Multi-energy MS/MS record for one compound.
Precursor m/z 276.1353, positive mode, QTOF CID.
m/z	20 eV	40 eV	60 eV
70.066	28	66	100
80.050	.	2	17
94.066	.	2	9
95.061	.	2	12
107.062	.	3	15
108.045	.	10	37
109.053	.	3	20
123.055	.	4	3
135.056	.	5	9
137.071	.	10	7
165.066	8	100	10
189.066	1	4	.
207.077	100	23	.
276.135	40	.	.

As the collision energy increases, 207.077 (C10H11N2O3+) gives way to 70.066 (C4H8N+) as the dominant ion.
Q: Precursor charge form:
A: [M+H]+
Q: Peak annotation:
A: 207.077 C10H11N2O3+; 165.066 C8H9N2O2+; 109.053 C6H7NO+; 108.045 C6H6NO+; 107.062 C6H7N2+; 95.061 C5H7N2+; 80.050 C5H6N+; 70.066 C4H8N+
Q: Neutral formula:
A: C14H17N3O3
Q: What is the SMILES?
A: O=C(CC1CCCN1)Nc1ccc2c(c1)OCC(=O)N2
